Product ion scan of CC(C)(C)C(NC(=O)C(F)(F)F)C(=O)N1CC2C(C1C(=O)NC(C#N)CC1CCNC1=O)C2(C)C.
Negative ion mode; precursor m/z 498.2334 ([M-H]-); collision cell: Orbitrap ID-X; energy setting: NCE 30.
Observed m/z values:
151.0507 3 "C7H7N2O2-",
153.1028 2 "C8H13N2O-",
155.0821 2 "C7H11N2O2-",
208.0582 14,
249.1598 100 "C14H21N2O2-",
262.1549 23 "C14H20N3O2-",
357.2278 3,
401.2176 7 "C19H28F3N4O2-",
471.2203 32 "C22H30F3N4O4-"
